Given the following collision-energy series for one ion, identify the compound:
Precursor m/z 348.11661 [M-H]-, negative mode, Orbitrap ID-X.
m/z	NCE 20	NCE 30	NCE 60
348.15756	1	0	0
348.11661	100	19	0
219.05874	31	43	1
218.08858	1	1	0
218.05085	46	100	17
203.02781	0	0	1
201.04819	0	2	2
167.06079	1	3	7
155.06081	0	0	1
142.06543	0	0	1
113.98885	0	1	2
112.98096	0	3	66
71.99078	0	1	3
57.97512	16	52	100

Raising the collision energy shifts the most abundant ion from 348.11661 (C20H18N3OS-) to 57.97512 (CNS-).
Annotated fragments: 219.05874 C11H11N2OS-; 218.05085 C11H10N2OS-; 112.98096 C3HN2OS-; 57.97512 CNS-
Identify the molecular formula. C20H19N3OS
Structure, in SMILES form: CC(c1ccccc1)N1C(=O)C(Cc2c[nH]c3ccccc23)NC1=S
